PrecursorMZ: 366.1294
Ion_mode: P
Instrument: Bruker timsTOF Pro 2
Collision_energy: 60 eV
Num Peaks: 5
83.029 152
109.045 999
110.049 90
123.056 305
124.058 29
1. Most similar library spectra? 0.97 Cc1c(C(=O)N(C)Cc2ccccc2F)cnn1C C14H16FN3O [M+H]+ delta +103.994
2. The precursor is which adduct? [M+H]+
3. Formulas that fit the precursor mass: C12H23F4N3OS2 (+0.7 ppm), C14H19ClF3N5O (-2.5 ppm), C17H20FN3O3S (+3.2 ppm), C14H24ClF4NOS (+4.9 ppm); 101 CHNOPSFCl formulas within 10 ppm
4. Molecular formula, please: C17H20FN3O3S
5. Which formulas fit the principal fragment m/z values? 123.056 C6H7N2O+, 109.045 C7H6F+
6. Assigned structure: c1c(C)nn(C)c1C(=O)N(Cc1ccccc1F)C1CCS(=O)(=O)C1
